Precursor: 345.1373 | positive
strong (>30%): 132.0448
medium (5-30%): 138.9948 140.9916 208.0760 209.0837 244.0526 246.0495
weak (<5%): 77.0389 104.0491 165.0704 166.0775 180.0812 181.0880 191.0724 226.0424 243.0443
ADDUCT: [M+H]+
NEUTRAL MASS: 344.1292
CANDIDATE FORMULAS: C19H21ClN2O2 (+2.5 ppm), C13H26Cl2N2O4 (+8.9 ppm), C20H24OS2 (+9.2 ppm); 72 CHNOPSFCl formulas within 10 ppm
FORMULA: C19H21ClN2O2
FRAGMENTS: 244.0526 C14H11ClNO+, 208.0760 C14H10NO+, 181.0880 C13H11N+, 138.9948 C7H4ClO+, 132.0448 C8H6NO+
SMILES: O=C(Nc1cccc(CNC2CCCOC2)c1)c1ccccc1Cl
NAME: 2-chloro-N-[3-({[(3R)-oxan-3-yl]amino}methyl)phenyl]benzamide
INSTRUMENT: Bruker timsTOF Pro 2
COLLISION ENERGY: 40 eV
CCS: 187.8
